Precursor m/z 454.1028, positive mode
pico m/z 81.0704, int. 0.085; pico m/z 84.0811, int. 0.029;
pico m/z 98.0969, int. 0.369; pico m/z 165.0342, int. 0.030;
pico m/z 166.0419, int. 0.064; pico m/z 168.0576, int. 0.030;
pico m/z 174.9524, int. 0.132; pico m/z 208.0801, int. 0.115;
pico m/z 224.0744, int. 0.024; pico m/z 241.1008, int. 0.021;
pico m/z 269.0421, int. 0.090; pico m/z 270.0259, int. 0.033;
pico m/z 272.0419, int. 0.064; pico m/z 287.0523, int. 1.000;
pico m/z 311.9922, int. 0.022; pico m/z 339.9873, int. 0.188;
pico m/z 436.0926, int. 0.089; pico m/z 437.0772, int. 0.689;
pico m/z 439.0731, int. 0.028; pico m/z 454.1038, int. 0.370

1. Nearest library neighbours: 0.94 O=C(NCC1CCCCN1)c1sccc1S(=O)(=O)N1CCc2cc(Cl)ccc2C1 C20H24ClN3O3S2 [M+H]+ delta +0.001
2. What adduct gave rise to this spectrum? [M+H]+
3. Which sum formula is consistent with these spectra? C20H24ClN3O3S2
4. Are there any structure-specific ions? 84.0811 = tetrahydropyridinium (piperidine type)
5. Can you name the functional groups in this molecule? amide, secondary amine, sulfonamide, benzene ring, piperidine, thiophene, aryl chloride
6. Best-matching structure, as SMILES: O=C(NCC1CCCCN1)c1sccc1S(=O)(=O)N1CCc2c(Cl)cccc2C1
7. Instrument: Bruker timsTOF Pro 2
8. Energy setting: 40 eV
9. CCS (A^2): 196.8
